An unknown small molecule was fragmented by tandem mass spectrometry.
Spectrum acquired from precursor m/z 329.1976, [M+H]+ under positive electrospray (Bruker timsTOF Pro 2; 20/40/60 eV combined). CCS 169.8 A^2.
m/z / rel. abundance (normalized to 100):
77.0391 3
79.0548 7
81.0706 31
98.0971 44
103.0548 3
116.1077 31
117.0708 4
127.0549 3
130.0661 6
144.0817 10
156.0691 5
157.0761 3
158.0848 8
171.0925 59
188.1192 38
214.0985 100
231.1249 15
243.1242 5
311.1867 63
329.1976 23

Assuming [M+H]+, what neutral mass results? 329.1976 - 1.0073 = 328.1903 Da.
We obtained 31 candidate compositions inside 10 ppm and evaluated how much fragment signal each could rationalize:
C9H26FN8O2P +0.9 ppm, 94%
C18H24N4O2 +1.2 ppm, 100%
C10H28N6O4S +3.2 ppm, 73%
C11H21FN10O +5.9 ppm, 85%
C14H20N10 +9.4 ppm, 79%
Preferred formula C18H24N4O2 -- +1.2 ppm, RDBE 9, strongest fragment support.
Peak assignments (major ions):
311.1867 C18H23N4O+, loss of water (H2O)
231.1249 C12H15N4O+, loss of C6H10O
214.0985 C12H12N3O+, loss of C6H13NO
188.1192 C11H14N3+, loss of C7H11NO2
171.0925 C11H11N2+, loss of C7H14N2O2
158.0848 C10H10N2+, loss of C8H15N2O2
116.1077 C6H14NO+, loss of C12H11N3O
98.0971 C6H12N+, loss of C12H13N3O2
81.0706 C6H9+, loss of C12H16N4O2
Output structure O=C(NCCc1ccc(-n2cccn2)cc1)NCC1CCCC1O, formula C18H24N4O2.
